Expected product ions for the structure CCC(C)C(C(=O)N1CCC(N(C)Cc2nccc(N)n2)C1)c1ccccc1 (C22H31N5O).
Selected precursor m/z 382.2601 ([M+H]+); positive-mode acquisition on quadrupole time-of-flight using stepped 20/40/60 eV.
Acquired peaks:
70.0654	5
91.0545	43
96.0561	8
105.0703	37
139.0986	16
180.1252	5
187.1000	5
208.1563	11
244.1702	14
382.2612	100
CCS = 191.3
